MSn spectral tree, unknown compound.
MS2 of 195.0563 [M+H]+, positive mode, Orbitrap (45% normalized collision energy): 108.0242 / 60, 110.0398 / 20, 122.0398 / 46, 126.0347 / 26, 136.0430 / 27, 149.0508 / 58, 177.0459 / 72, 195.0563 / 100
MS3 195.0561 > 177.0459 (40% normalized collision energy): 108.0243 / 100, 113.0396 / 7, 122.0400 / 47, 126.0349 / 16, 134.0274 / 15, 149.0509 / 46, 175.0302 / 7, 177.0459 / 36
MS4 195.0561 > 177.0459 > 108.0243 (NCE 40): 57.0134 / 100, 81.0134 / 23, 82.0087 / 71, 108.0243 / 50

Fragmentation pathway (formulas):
C9H8FN2O2+ -(H2O)-> C9H6FN2O+
Formula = C9H7FN2O2
Smiles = Cn1ncc2ccc(F)c(C(=O)O)c21
